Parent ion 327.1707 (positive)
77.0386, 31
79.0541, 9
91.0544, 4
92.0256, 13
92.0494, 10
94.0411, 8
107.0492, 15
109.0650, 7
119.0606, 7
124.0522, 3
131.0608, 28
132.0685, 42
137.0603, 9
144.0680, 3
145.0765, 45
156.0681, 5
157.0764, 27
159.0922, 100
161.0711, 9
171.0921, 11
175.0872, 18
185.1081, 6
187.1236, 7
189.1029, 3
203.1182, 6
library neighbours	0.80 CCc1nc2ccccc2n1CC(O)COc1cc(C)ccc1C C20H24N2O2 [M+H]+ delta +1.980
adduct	[M+H]+
candidate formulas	C19H22N2O3 (+1.2 ppm), C13H23N6O2P (+4.3 ppm), C11H27ClN6OS (-6.5 ppm); 42 CHNOPSFCl formulas within 10 ppm
formula	C19H22N2O3
diagnostic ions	77.0386 = phenyl
smiles	COc1cccc(OCCCn2c(CCO)nc3ccccc32)c1
instrument	Bruker timsTOF Pro 2
collision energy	60 eV
ccs	175.1
